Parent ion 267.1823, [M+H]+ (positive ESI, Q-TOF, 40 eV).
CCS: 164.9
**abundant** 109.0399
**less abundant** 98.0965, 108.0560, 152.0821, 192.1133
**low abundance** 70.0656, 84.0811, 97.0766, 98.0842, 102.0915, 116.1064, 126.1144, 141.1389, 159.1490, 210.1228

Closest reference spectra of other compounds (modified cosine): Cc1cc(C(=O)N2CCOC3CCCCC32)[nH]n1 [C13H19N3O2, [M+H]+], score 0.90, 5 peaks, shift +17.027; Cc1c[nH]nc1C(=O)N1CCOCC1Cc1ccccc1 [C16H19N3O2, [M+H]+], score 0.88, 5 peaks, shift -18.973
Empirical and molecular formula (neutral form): C13H22N4O2
Annotate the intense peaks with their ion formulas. 152.0821 C7H10N3O+; 109.0399 C5H5N2O+; 108.0560 C5H6N3+
Sum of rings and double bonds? 5
Structure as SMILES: CC1CN(CC(C)O)CCN1C(=O)c1cc(C)n[nH]1
